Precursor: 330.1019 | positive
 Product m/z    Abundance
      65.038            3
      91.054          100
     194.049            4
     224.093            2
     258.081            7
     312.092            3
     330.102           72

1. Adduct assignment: [M+H]+
2. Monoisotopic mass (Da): 329.0946
3. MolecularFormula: C15H15N5O2S
4. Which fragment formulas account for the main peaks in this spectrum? 312.092 C15H14N5OS+; 258.081 C12H12N5S+; 194.049 C7H8N5S+; 91.054 C7H7+
5. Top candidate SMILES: CC(Sc1nc2c(N)ncnc2n1Cc1ccccc1)C(=O)O
6. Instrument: Orbitrap ID-X
7. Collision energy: merged NCE 20/45/60
